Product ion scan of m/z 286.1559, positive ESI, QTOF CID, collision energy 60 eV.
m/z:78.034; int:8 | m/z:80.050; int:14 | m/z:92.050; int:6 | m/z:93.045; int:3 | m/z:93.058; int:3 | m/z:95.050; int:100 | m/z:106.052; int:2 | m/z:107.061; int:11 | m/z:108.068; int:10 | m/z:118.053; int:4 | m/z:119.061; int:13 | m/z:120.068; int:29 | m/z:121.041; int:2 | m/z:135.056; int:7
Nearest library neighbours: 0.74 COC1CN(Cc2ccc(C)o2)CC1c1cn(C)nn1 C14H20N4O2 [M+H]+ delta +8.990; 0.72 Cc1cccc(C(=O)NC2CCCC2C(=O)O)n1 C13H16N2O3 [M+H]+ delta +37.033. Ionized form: [M+H]+. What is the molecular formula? C16H19N3O2. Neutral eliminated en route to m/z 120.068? C9H12NO2. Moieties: amide; pyridine; furan. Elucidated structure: Cc1occc1CN(C)c1ccc(C(=O)NC2CC2)cn1. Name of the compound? N-cyclopropyl-6-{methyl[(2-methylfuran-3-yl)methyl]amino}pyridine-3-carboxamide.
